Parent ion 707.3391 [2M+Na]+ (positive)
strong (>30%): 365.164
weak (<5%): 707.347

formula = C20H23FN2O2
fragments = 365.164 C20H23FN2NaO2+
rdbe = 10
instrument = Bruker timsTOF Pro 2
collision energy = 20 eV
ccs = 262.8
